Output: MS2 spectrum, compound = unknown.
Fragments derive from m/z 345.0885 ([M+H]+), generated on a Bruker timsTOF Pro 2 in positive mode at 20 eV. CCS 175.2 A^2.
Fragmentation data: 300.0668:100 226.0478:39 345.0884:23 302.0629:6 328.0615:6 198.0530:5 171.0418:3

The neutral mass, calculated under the [M+H]+ assumption, is 345.0885 - 1.0073 = 344.0812 Da.
Elemental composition C15H15F3N2O2S (+1.7 ppm, RDBE 8), picked from 109 formulas within 10 ppm.
Taking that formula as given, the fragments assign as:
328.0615 C15H13F3NO2S+, loss of ammonia (H3N)
300.0668 C14H13F3NOS+, loss of formamide (or NH3 + CO) (CH3NO)
226.0478 C11H7F3NO+, loss of C4H9NOS
198.0530 C10H7F3N+, loss of C5H9NO2S
Fragment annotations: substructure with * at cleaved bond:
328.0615 *C(=O)C(CC)SCc1coc(-c2ccc(C(F)(F)F)cc2)n1
300.0668 *C(CC)SCc1coc(-c2ccc(C(F)(F)F)cc2)n1
226.0478 *Cc1coc(-c2ccc(C(F)(F)F)cc2)n1
Identified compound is 2-[({2-[4-(trifluoromethyl)phenyl]-1,3-oxazol-4-yl}methyl)sulfanyl]butanamide; C15H15F3N2O2S; S(Cc1coc(-c2ccc(C(F)(F)F)cc2)n1)C(CC)C(N)=O
